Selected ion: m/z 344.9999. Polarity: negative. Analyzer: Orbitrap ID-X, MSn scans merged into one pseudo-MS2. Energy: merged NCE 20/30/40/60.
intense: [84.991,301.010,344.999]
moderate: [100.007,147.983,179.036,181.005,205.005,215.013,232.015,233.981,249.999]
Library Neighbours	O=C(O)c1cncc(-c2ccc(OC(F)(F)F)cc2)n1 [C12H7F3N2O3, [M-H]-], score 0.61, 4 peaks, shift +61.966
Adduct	[M-H]-
Formula	C12H6ClF3N4O3
Fragments	301.010 C11H5ClF3N4O-, 233.981 C8H2ClF3N2O-, 215.013 C10H4ClN4-, 179.036 C10H3N4-, 147.983 C7HClN2-, 84.991 CF3O-
Class	Benzimidazoles
Smiles	O=C(O)c1cnn(-c2nc3cc(OC(F)(F)F)c(Cl)cc3[nH]2)c1
